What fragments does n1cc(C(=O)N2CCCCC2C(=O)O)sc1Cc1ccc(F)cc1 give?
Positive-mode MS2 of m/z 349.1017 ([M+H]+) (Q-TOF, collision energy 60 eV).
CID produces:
strong (>30%): 109.045 [C7H6F+] 98.006 [C4H4NS+] 84.081 [C5H10N+]
medium (5-30%): 194.044 [C10H9FNS+] 141.996 136.076 128.071 [C6H10NO2+] 108.045 82.065 [C5H8N+]
weak (<5%): 193.036 [C10H8FNS+] 192.028 [C10H7FNS+] 180.072 153.018 126.001 [C5H4NOS+] 124.994 114.001 [C4H4NOS+] 96.998 [C4H3NS+] 96.081 [C6H10N+] 86.006 [C3H4NS+] 83.029
Collision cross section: 185.3
